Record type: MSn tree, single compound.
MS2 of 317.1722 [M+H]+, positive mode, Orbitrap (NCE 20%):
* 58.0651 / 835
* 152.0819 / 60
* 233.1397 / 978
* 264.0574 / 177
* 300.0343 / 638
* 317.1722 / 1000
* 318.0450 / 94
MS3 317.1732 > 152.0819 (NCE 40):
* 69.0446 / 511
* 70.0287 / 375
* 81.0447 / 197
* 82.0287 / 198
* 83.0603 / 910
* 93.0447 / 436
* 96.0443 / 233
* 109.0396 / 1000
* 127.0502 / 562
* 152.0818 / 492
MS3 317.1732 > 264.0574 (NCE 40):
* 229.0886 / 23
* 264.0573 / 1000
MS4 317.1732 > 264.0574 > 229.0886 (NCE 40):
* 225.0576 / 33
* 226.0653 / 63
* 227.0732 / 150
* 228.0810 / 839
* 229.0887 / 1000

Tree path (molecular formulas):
C15H21N6O2+ -(C8H11N3O)-> C7H10N3O+
{"formula": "C15H20N6O2", "smiles": "COc1ccnc(N2CC3CN(Cc4nc(C)no4)CC3C2)n1"}
